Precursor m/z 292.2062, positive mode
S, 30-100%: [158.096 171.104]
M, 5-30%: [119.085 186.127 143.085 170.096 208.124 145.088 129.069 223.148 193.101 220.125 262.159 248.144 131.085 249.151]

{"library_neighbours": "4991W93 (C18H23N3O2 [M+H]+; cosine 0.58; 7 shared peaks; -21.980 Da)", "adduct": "[M+H-H2O]+", "formula": "C21H27NO", "fragments": "171.104 C12H13N+; 158.096 C11H12N+; 119.085 C9H11+", "rdbe": "9", "smiles": "c1(C)cc(C)cc(C(O)(c2cc(C)cc(C)c2)C2CCCN2)c1", "instrument": "Orbitrap ID-X", "collision_energy": "NCE 60"}
